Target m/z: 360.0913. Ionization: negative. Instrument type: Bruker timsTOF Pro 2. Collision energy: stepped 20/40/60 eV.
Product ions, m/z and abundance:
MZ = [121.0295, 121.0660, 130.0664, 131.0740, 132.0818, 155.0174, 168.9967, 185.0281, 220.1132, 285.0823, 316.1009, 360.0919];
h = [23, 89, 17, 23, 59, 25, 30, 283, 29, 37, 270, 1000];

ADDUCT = [M-H]-
NEUTRAL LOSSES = CO2 (carbon dioxide) to 316.1009
FORMULA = C18H19NO5S
GROUPS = carboxylic acid; methoxy; aniline nitrogen; sulfonamide; benzene ring
SMILES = COCc1ccc(S(=O)(=O)Nc2ccc(C3CC3C(=O)O)cc2)cc1
